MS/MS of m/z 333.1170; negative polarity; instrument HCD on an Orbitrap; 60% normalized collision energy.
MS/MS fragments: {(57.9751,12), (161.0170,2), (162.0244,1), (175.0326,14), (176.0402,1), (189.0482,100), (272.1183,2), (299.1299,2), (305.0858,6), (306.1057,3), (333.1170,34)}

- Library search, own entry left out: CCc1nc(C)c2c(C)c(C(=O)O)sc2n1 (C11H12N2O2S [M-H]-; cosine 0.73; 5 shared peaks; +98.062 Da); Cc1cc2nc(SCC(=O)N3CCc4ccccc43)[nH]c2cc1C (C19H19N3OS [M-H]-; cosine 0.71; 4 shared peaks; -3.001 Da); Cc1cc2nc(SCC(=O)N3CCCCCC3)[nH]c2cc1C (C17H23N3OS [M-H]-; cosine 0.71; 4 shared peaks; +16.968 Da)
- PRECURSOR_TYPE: [M-H]-
- Calculate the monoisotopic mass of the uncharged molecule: 334.1252
- Which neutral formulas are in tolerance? C16H16F2N4O2 (+0.4 ppm), C13H25F3O2S2 (-1.6 ppm), C19H18N4S (-2.8 ppm); 33 CHNOPSFCl formulas within 5 ppm
- Based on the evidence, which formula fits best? C19H18N4S
- Assigned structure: Cc1ccc2nc(CSc3nc4c(cc3C#N)CCCC4)[nH]c2c1
